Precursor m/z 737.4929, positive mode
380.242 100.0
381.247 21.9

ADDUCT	[2M+Na]+
NEUTRAL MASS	357.2529
FORMULA	C20H31N5O
FRAGMENTS	380.242 C20H31N5NaO+
INSTRUMENT	Bruker timsTOF Pro 2
COLLISION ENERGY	stepped 20/40/60 eV
CCS	272.7
